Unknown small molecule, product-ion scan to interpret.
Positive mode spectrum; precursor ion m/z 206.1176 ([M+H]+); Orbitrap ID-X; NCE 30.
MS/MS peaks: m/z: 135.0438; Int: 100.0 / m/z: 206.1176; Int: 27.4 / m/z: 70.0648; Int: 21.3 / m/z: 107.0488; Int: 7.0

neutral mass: 205.1103
formula: C12H15NO2
groups: carboxylic acid, tertiary amine, benzene ring, pyrrolidine
smiles: O=C(O)c1ccc(CN2CCCC2)cc1
